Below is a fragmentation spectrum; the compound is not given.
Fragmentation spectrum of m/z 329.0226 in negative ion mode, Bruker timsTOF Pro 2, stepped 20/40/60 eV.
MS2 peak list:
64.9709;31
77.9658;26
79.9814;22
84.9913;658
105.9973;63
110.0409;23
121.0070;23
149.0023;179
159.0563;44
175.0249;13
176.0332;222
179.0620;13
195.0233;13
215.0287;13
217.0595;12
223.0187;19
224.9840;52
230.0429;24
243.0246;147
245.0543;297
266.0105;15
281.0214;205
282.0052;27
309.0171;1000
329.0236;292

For [M-H]- the neutral molecule weighs 329.0226 + 1.0073 = 330.0299.
Of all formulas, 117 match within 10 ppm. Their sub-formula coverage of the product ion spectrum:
C10H10F4N2O4S +0.4 ppm, 100%
C11H14F3O4PS -1.1 ppm, 99%
C14H13F2O3PS +2.3 ppm, 99%
C13H12F2N2O2S2 -2.9 ppm, 98%
Discriminating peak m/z 282.0052: C10H10F4N2O4S explains as C9H7F3NO4S-; C11H14F3O4PS has no candidate.
The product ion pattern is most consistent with C10H10F4N2O4S (mass error +0.4 ppm, RDBE 5).
My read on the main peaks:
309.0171 C10H8F3N2O4S-, loss of hydrogen fluoride (FH)
281.0214 C9H8F3N2O3S-, loss of CHFO
243.0246 C9H8FN2O3S-, loss of CHF3O
149.0023 C3H5N2O3S-, loss of C7H4F4O
84.9913 CF3O-, loss of C9H9FN2O3S
Pieces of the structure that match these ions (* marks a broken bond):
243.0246 *c1cccc(F)c1S(=O)(=O)NC(C)C(N)=O
149.0023 *S(=O)(=O)NC(C)C(N)=O
84.9913 *OC(F)(F)F
The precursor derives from 2-[2-fluoro-6-(trifluoromethoxy)benzenesulfonamido]propanamide (C10H10F4N2O4S), SMILES CC(NS(=O)(=O)c1c(F)cccc1OC(F)(F)F)C(N)=O.
